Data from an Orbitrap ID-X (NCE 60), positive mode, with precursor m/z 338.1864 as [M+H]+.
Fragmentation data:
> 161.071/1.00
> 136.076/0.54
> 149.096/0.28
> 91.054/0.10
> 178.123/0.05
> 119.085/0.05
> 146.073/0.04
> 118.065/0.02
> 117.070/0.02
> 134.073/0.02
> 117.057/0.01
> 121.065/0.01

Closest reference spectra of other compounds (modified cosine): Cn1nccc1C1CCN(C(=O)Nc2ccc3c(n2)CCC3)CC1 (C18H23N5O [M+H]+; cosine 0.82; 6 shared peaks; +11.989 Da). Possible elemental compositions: C20H23N3O2 (+0.3 ppm), C13H23N9S (-1.7 ppm), C18H28NO3P (-4.6 ppm); 15 CHNOPSFCl formulas within 5 ppm. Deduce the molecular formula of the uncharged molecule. C20H23N3O2. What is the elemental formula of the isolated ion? C20H24N3O2+. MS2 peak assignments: 178.123 C11H16NO+, 161.071 C9H9N2O+, 149.096 C10H13O+, 146.073 C10H10O+, 119.085 C9H11+, 91.054 C7H7+. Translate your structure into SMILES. COc1ccc2c(c1)CCN(C(=O)Nc1ccc3c(n1)CCC3)CC2.
